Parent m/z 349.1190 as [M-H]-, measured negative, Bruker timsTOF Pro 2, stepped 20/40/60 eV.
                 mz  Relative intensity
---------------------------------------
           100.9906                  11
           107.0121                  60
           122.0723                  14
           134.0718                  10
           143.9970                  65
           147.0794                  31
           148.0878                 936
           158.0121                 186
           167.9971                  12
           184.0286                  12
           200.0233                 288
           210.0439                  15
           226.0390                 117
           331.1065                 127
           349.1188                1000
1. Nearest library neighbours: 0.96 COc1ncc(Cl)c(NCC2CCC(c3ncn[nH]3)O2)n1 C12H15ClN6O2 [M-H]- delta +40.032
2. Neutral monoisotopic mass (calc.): 350.1258
3. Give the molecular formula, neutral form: C15H19ClN6O2
4. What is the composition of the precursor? C15H18ClN6O2-
5. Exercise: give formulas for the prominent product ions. 331.1065 C15H16ClN6O-, 226.0390 C9H9ClN3O2-, 200.0233 C7H7ClN3O2-, 158.0121 C5H5ClN3O-, 148.0878 C8H10N3-
6. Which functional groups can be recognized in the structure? methoxy, pyrimidine, aryl chloride
7. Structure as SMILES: c1(Cl)cnc(OC)nc1NCC1CCC(c2nc(C3CC3)n[nH]2)O1
